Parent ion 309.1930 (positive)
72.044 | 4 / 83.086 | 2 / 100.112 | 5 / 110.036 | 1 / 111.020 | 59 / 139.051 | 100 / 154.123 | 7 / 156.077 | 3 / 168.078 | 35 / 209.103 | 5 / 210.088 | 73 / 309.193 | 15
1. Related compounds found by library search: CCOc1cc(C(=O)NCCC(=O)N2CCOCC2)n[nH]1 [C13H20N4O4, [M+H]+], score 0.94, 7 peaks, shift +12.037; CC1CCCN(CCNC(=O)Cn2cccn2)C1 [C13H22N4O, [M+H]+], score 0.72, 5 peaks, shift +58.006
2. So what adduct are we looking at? [M+H]+
3. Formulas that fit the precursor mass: C15H24N4O3 (+2.9 ppm), C15H32O2S2 (+4.4 ppm), C15H24F4N2 (-6.0 ppm), C10H22F2N8O (-8.9 ppm); 14 CHNOPSFCl formulas within 10 ppm
4. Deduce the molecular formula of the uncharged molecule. C15H24N4O3
5. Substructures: amide; pyrazole
6. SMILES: C(C)Oc1cc(C(=O)NCCC(=O)NC2CCCCC2)n[nH]1
7. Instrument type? Bruker timsTOF Pro 2
8. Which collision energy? stepped 20/40/60 eV
9. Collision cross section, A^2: 182.9
